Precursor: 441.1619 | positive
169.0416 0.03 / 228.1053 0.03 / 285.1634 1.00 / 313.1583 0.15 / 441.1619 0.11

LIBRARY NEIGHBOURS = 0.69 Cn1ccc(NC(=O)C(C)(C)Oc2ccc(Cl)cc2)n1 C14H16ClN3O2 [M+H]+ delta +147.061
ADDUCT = [M+H]+
FORMULA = C21H29ClN2O4S
FRAGMENTS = 313.1583 C15H25N2O3S+; 285.1634 C14H25N2O2S+; 228.1053 C11H18NO2S+
SMILES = CC(C)(Oc1ccc(Cl)cc1)C(=O)NC1C2CC3CC1CC(NS(C)(=O)=O)(C3)C2
INSTRUMENT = Orbitrap ID-X
COLLISION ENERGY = NCE 20
